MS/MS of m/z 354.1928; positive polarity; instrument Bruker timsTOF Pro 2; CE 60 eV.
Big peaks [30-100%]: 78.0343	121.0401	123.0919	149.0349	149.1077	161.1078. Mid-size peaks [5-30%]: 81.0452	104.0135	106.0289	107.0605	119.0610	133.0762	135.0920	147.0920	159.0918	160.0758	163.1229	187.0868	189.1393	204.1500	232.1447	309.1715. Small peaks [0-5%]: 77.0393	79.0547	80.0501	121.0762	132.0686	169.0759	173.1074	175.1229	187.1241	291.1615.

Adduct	[M+H]+
Formula	C19H23N5O2
Name	5-(4-{5H,6H,7H,8H-imidazo[1,5-a]pyridin-3-yl}piperidine-1-carbonyl)pyridine-2-carboxamide
Smiles	NC(=O)c1ccc(C(=O)N2CCC(c3ncc4n3CCCC4)CC2)cn1
